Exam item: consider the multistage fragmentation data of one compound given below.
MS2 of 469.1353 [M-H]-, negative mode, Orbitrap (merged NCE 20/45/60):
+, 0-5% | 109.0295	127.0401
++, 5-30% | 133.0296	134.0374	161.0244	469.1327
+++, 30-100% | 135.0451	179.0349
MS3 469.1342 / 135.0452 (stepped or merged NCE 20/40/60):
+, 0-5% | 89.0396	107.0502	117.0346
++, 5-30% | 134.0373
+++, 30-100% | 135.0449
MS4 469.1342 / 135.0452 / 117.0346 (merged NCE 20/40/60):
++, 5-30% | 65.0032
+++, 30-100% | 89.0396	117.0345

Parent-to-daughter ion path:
C21H25O12-, minus C13H18O10 gives C8H7O2-, minus H2O gives C8H5O-
Question: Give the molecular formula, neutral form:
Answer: C21H26O12
Question: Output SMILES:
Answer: O1C(CO)C(O)C(O)C(O)C1OC1C=CC(O)C(OC(=O)C=Cc2ccc(O)c(O)c2)C1O
